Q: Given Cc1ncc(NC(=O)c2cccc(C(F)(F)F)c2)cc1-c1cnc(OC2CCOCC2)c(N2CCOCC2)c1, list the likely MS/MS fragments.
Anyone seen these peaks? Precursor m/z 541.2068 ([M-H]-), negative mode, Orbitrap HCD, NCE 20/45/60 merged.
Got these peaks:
strong (>30%): 457.1475 [C26H19F2N4O2-] 541.2044 [C28H28F3N4O4-]
medium (5-30%): 145.0269 [C7H4F3-] 281.1034 [C15H13N4O2-] 311.1138 [C16H15N4O3-] 397.0903 398.1109 [C24H14F2N3O-] 399.1166 425.1215 426.1293
weak (<5%): 358.0793 384.0949
